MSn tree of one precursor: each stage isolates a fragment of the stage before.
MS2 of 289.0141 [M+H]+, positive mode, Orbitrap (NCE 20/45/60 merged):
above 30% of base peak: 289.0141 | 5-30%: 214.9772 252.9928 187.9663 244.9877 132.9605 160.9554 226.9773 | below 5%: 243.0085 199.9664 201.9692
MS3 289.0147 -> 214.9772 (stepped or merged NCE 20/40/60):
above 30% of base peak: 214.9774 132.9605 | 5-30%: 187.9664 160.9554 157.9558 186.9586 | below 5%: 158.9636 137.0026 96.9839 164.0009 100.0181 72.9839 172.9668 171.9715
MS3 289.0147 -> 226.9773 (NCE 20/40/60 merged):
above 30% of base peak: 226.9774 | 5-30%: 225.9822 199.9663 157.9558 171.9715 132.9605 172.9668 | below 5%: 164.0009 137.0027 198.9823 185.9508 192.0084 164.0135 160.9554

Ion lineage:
C11H11Cl2N2O3+ -(C3H6O2)-> C8H5Cl2N2O+
C11H11Cl2N2O3+ -(C2H6O2)-> C9H5Cl2N2O+
Q: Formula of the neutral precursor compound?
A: C11H10Cl2N2O3
Q: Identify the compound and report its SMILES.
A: c1c(Cl)cc(Cl)c2oc(N3CC(O)C(O)C3)nc12
